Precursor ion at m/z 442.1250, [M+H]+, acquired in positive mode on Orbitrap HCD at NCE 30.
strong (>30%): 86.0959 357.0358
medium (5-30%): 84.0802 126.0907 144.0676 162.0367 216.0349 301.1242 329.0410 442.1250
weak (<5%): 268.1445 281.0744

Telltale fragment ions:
84.0802 = tetrahydropyridinium (piperidine type)
Which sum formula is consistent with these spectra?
C22H23N3O3S2
Structure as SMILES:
O=C(CSc1nc(-c2ccccc2)[nH]c1S(=O)(=O)c1ccccc1)N1CCCCC1
